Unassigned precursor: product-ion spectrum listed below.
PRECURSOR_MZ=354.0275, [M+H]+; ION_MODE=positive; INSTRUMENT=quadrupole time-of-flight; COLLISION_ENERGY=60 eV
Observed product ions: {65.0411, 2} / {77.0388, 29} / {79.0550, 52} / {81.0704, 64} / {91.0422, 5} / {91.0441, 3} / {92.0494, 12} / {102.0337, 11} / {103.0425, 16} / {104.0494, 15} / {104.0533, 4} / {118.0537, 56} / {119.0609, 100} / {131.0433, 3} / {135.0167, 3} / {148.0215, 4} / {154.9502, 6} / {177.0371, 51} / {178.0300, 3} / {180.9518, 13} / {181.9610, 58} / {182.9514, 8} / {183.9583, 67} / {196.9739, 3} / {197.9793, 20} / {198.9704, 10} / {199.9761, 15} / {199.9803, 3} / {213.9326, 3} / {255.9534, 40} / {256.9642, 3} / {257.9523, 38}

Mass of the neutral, [M+H]+ basis: 354.0275 - 1.0073 = 353.0202 Da
Elemental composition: C14H16BrN3OS, +1.4 ppm, RDBE 8.
Fragments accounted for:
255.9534 C8H7BrN3S+, loss of C6H10O
154.9502 C6H4Br+, loss of C8H13N3OS
81.0704 C6H9+, loss of C8H8BrN3OS
79.0550 C6H7+, loss of C8H10BrN3OS
77.0388 C6H5+, loss of C8H12BrN3OS; phenyl
Candidate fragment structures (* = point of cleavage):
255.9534 *Sc1nnc(-c2ccccc2Br)[nH]1
154.9502 *c1ccccc1Br
79.0550 *c1ccccc1*
77.0388 *c1ccccc1*
This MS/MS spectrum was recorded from Brc1ccccc1-c1nnc(SCC2CCCCO2)[nH]1, which has the formula C14H16BrN3OS.
